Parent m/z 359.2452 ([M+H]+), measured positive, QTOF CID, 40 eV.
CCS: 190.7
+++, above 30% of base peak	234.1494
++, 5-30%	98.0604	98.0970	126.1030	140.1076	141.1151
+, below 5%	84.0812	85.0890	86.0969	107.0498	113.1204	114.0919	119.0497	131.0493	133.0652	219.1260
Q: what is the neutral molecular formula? C20H30N4O2. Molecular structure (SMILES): CC(C)c1nnc(CN2CC(COc3ccccc3)OC(C)(C)C2)n1C. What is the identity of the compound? 2,2-dimethyl-4-{[4-methyl-5-(propan-2-yl)-4H-1,2,4-triazol-3-yl]methyl}-6-(phenoxymethyl)morpholine.
